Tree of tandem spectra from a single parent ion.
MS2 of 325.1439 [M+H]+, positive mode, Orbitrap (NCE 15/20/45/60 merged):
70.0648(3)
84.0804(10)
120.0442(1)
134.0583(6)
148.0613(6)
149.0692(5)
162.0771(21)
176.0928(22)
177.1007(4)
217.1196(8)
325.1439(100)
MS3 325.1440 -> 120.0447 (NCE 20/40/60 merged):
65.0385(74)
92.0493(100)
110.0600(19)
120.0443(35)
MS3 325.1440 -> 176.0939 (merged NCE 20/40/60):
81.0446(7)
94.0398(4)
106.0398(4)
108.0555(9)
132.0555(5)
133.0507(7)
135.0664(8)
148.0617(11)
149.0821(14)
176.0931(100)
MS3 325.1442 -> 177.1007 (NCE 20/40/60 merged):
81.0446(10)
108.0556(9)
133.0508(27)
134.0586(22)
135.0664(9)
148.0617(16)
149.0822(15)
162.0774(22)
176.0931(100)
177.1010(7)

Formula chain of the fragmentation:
C13H21N6O2S+ -(C5H11NO2S)-> C8H10N5+
C13H21N6O2S+ -(C5H10NO2S)-> C8H11N5+
{"formula": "C13H20N6O2S", "smiles": "CN(C1CCN(c2ncnc3ncn(C)c23)CC1)S(C)(=O)=O"}
